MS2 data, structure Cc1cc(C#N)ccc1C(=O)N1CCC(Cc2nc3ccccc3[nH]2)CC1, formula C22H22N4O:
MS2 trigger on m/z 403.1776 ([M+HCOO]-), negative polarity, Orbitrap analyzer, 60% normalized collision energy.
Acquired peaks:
STRONG at m/z 41.9981 [CNO-] 185.1080 [C12H13N2-] 197.1080 [C13H13N2-] 130.0533 [C8H6N2-].
MEDIUM at m/z 116.0502 [C8H6N-] 170.0846 [C11H10N2-] 159.0560 [C9H7N2O-] 131.0611 [C8H7N2-] 195.0924 [C13H11N2-].
WEAK at m/z 162.0431 44.9978.
